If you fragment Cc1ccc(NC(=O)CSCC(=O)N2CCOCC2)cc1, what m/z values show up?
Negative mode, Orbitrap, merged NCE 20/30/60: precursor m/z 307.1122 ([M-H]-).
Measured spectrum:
41.003 557 C2HO-
58.996 64 C2H3S-
71.013 27 C3H3O2-
86.991 212 C3H3OS-
106.066 999 C7H8N-
144.045 29
148.077 246 C9H10NO-
178.033 166 C9H8NOS-
186.055 43
220.043 592 C11H10NO2S-
273.124 148
307.112 622 C15H19N2O3S-
